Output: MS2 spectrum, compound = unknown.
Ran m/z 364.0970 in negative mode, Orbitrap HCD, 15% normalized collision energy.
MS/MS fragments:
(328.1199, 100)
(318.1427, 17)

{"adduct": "[M+Cl]-", "formula": "C19H15N5O", "smiles": "N(Cc1ccnc(-n2ccnc2)c1)C(=O)c1cncc2ccccc12"}
